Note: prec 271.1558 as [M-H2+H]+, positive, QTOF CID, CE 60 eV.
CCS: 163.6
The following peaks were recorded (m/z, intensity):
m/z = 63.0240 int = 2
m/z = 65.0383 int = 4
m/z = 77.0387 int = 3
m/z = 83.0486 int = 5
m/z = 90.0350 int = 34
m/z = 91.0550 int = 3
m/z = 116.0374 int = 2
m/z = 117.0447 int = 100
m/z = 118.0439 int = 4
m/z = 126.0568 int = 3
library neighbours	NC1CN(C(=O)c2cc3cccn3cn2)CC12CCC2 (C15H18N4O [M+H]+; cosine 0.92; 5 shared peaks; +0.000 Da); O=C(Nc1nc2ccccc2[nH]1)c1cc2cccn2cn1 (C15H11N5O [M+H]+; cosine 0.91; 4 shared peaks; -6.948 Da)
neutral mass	272.1637
candidate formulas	C15H20N4O (+1.7 ppm), C15H28S2 (+3.4 ppm), C10H20F4N4 (+6.5 ppm); 10 CHNOPSFCl formulas within 10 ppm
formula	C15H20N4O
fragments	117.0447 C7H5N2+; 90.0350 C6H4N+; 77.0387 C6H5+; 65.0383 C5H5+
smiles	NC1CN(C(=O)c2ccnc3c2CCN3)CC12CCC2
